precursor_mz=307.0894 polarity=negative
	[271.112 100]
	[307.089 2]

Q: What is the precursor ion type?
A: [M+Cl]-
Q: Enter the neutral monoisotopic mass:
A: 272.1195
Q: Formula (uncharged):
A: C12H20N2O3S
Q: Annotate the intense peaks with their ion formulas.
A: 271.112 C12H19N2O3S-
Q: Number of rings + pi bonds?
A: 4
Q: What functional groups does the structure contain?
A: alcohol, sulfonamide, pyridine
Q: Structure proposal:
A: CC(O)CNS(=O)(=O)c1ccc(C(C)(C)C)nc1
Q: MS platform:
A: Orbitrap ID-X
Q: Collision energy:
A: NCE 15
